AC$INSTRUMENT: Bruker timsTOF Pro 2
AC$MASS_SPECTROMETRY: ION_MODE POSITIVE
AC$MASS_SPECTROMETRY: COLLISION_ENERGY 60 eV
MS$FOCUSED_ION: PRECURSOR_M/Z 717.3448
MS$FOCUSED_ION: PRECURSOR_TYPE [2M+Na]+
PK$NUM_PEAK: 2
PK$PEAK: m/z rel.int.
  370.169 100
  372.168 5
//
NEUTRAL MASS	347.1780
FORMULA	C17H25N5OS
